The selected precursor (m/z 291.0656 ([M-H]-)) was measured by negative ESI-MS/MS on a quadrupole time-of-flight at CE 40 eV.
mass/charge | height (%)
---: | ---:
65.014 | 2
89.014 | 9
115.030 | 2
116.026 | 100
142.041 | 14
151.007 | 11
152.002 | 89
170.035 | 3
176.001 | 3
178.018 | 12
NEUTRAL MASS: 292.0727
FORMULA: C13H13ClN4O2
RDBE: 9
SMILES: CC(C)N1C(=O)CC(Nc2ncc(C#N)cc2Cl)C1=O
